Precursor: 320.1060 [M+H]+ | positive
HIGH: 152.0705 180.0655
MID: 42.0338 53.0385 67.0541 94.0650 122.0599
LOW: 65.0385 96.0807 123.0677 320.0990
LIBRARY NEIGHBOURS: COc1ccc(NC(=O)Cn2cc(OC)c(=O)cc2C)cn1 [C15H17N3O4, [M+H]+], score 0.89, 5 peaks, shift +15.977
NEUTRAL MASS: 319.0991
CANDIDATE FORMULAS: C18H13F4N (+1.0 ppm), C15H17N3O3S (-1.1 ppm), C16H10FN7 (+1.7 ppm), C9H18N7O2PS (+2.2 ppm), C16H18NO4P (+4.3 ppm); 30 CHNOPSFCl formulas within 5 ppm
FORMULA: C15H17N3O3S
FRAGMENTS: 180.0655 C9H10NO3+; 152.0705 C8H10NO2+; 122.0599 C7H8NO+; 94.0650 C6H8N+; 42.0338 C2H4N+
GROUPS: amide, methoxy, pyridine, thiazole
SMILES: COc1cn(CC(=O)Nc2nc3c(s2)CCC3)c(C)cc1=O
INSTRUMENT: Orbitrap ID-X, MSn scans merged into one pseudo-MS2
COLLISION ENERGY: stepped or merged NCE 15/20/40/60
